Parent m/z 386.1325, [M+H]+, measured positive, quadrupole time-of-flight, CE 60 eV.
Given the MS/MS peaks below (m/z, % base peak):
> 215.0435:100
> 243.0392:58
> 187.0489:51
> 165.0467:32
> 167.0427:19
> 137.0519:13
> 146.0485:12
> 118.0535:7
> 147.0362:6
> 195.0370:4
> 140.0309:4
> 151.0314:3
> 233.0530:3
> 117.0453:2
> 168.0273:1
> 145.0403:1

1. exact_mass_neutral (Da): 385.1249
2. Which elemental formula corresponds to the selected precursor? C17H19F3N3O4+
3. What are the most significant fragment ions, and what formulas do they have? 215.0435 C9H6F3N2O+, 187.0489 C8H6F3N2+
4. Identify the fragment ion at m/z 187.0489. C8H6F3N2+
5. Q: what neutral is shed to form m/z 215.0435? C8H13NO3
6. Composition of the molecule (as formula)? C17H18F3N3O4
7. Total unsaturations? 9
8. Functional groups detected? amide; alcohol; benzene ring; morpholine; imidazole; trifluoromethyl
9. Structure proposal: O=C(c1ccc2c(c1)[nH]c(=O)n2CC(F)(F)F)N1CCOC(C2(O)CC2)C1
